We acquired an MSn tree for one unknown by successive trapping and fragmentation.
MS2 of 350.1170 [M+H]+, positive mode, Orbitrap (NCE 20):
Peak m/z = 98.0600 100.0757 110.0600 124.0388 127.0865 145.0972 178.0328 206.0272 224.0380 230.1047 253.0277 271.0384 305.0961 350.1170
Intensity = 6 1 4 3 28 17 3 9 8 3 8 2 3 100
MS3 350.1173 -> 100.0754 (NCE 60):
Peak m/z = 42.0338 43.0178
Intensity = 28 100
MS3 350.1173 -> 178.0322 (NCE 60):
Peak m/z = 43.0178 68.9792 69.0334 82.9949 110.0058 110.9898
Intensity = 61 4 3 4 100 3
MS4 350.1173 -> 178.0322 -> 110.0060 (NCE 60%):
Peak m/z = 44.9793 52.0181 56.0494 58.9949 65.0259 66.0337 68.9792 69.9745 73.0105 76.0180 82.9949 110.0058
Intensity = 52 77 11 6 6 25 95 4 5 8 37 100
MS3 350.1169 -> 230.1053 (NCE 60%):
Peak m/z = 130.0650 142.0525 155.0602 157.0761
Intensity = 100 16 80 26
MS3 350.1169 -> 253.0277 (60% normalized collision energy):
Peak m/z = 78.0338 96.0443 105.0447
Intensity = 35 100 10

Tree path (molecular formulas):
C16H20N3O4S+ -(C11H10N2O3S)-> C5H10NO+
C16H20N3O4S+ -(C7H12N2O3)-> C9H8NOS+
{"formula": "C16H19N3O4S", "smiles": "Cc1oc(-c2cccs2)nc1CC(=O)N1CCC(O)(C(N)=O)CC1"}
